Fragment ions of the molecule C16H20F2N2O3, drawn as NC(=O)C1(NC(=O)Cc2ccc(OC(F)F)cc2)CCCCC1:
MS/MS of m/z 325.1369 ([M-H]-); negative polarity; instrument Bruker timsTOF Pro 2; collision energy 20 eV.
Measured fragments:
141.1033 31
157.0472 53
167.0825 100
183.0266 29
325.1375 69
